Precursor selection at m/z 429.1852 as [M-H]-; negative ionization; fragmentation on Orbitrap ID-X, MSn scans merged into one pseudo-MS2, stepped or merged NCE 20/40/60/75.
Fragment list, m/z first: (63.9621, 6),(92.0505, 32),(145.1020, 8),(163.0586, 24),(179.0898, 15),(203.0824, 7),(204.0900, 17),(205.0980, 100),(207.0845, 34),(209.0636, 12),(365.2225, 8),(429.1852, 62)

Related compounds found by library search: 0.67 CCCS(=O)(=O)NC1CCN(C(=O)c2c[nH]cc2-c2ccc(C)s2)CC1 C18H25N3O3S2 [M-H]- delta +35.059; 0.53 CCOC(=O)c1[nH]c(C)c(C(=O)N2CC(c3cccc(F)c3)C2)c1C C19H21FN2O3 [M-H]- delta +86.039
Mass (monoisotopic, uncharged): 430.1926
Neutral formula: C23H30N2O4S
Groups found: amide; aniline nitrogen; sulfonamide; benzene ring; morpholine
2D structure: Cc1cc(C(C)(C)C)cc(S(=O)(=O)Nc2ccc(C(=O)N3CCOCC3)cc2)c1C
Chemical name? 5-tert-butyl-2,3-dimethyl-N-[4-(4-morpholinylcarbonyl)phenyl]benzenesulfonamide
